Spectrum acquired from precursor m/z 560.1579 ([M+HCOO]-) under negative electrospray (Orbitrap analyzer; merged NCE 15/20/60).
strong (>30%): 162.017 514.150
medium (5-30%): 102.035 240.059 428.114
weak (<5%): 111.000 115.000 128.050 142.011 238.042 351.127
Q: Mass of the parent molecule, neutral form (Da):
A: 515.1587
Q: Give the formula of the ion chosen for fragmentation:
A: C28H26ClF3N3O4-
Q: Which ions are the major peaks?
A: 514.150 C27H24ClF3N3O2-; 351.127 C21H20ClN2O-; 240.059 C15H11ClN-; 162.017 C6H3F3NO-; 142.011 C6H2F2NO-; 102.035 C7H4N-
Q: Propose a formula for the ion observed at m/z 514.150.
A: C27H24ClF3N3O2-
Q: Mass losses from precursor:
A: CH2O2 (formic acid from the adduct) to 514.150
Q: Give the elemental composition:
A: C27H25ClF3N3O2
Q: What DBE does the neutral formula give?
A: 15
Q: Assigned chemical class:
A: Phenylpropanoids and polyketides / Stilbenes
Q: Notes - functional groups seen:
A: amide, nitrile, benzene ring, pyridine, trifluoromethyl, aryl chloride
Q: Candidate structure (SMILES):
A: c1cc(CC(c2cccc(C#N)c2)C(C)NC(=O)C(C)(C)Oc2ccc(C(F)(F)F)cn2)ccc1Cl
